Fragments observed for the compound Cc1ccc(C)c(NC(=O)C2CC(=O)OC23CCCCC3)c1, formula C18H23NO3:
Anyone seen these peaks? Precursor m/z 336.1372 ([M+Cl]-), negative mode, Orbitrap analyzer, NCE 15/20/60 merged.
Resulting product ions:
m/z  intensidade  atribuição
336.1372  24
300.1603  78  C18H22NO3-
202.0868  100  C12H12NO2-
174.0916  35  C11H12NO-
158.0966  2  C11H12N-
156.0811  6  C11H10N-
120.0812  11  C8H10N-
